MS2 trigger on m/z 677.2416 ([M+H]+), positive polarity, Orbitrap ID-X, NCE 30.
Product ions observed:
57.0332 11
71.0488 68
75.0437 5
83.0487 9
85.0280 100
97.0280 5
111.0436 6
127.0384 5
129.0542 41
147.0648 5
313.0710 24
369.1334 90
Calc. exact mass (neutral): 676.2367
Which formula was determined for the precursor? C33H41O15+
Assign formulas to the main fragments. 369.1334 C21H21O6+; 313.0710 C17H13O6+; 129.0542 C6H9O3+; 85.0280 C4H5O2+; 71.0488 C4H7O+
Interpret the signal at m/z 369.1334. C21H21O6+
Which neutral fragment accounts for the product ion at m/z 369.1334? C12H20O9
Write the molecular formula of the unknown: C33H40O15
Number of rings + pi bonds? 14
What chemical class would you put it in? Flavonoid glycosides
Which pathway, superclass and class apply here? Shikimates and Phenylpropanoids; Flavonoids; Flavonols
Does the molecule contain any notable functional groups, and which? phenol, alcohol, methoxy, glycoside, benzene ring, prenyl
Structure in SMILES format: COc1ccc(-c2oc3c(CC=C(C)C)c(O)cc(O)c3c(=O)c2OC2OC(C)C(O)C(O)C2OC2OC(CO)C(O)C(O)C2O)cc1
Name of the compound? Sagittatoside A
